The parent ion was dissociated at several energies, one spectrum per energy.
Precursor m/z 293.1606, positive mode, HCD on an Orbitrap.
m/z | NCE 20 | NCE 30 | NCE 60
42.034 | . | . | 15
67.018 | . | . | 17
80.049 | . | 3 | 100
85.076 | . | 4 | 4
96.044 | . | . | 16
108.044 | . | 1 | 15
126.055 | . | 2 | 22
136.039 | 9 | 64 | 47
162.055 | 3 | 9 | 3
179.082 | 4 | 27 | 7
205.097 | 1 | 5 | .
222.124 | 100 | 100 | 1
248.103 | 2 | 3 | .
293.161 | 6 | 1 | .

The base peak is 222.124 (C11H16N3O2+) when the collision energy is low and 80.049 (C5H6N+) when it is high.
- Which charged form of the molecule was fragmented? [M+H]+
- Top-ranked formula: C14H20N4O3
- Identify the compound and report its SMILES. CCNC(=O)N1CCN(C(=O)c2ccn(C)c(=O)c2)CC1
